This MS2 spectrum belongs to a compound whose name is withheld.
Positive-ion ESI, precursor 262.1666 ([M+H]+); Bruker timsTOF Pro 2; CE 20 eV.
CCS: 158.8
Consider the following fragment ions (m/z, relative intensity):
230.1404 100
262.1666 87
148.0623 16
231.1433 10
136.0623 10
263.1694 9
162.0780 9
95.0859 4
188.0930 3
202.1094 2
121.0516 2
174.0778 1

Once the [M+H]+ adduct is accounted for, M = 262.1666 - 1.0073 = 261.1593 Da.
Exam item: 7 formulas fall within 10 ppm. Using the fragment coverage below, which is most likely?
C13H19N5O +1.4 ppm, 88%
C10H20FN5O2 -3.0 ppm, 65%
C11H24N3O2P -4.9 ppm, 88%
C12H24ClN3O -5.6 ppm, 88%
C12H23NO5 +6.5 ppm, 87%
Coverage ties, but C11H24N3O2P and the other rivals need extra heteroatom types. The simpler C13H19N5O is right (+1.4 ppm; RDBE 7).
Explaining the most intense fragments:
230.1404 C12H16N5+, loss of methanol (CH4O)
162.0780 C7H8N5+, loss of C6H12O
148.0623 C6H6N5+, loss of C7H14O
136.0623 C5H6N5+, loss of C8H14O
95.0859 C7H11+, loss of C6H9N5O
ID: COCC1CCCN(c2nccn3cnnc23)CC1  FORMULA: C13H19N5O
